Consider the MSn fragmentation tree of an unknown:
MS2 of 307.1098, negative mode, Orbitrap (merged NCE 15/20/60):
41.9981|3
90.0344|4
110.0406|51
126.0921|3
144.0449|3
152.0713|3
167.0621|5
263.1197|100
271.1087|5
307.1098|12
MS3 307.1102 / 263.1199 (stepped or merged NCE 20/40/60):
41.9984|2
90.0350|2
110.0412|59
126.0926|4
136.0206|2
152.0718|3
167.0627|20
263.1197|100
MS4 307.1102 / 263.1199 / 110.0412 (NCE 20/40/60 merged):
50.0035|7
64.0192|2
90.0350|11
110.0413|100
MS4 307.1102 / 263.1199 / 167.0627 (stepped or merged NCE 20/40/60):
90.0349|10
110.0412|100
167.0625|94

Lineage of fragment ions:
C15H16FN2O4-, minus CO2 gives C14H16FN2O2-, minus C8H11NO2 gives C6H5FN-
C15H16FN2O4-, minus CO2 gives C14H16FN2O2-, minus C6H8O gives C8H8FN2O-
Question: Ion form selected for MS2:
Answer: [M-H]-
Question: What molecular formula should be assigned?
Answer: C15H17FN2O4
Question: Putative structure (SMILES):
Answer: O=C(CN1CCCCCC1=O)Nc1ccc(F)c(C(=O)O)c1
